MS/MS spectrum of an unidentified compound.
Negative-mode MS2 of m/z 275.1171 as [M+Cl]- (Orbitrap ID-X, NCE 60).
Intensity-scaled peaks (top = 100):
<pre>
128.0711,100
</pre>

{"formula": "C12H20N2O3", "smiles": "O=C(O)C1CCCN(C(=O)NC2CCCC2)C1"}
